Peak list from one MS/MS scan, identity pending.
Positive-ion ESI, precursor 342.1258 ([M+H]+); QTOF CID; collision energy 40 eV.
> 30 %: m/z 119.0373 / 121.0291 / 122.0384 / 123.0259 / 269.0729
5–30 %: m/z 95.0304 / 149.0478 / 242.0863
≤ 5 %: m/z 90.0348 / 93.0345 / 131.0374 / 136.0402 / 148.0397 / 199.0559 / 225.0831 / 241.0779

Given [M+H]+, one obtains M = 342.1258 - 1.0073 = 341.1185 Da.
Mass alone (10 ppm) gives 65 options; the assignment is C18H16FN3O3, error +2.8 ppm, RDBE 12.
Observed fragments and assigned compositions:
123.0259 C7H4FO+, loss of C11H13N3O2
122.0384 C7H5FN+, loss of C11H12N2O3
95.0304 C6H4F+, loss of C12H13N3O3
Explained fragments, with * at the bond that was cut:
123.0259 *C(=O)c1ccc(F)cc1
95.0304 *c1ccc(F)cc1
Candidate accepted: CC(C)Oc1ccc(-c2nonc2NC(=O)c2ccc(F)cc2)cc1, C18H16FN3O3.
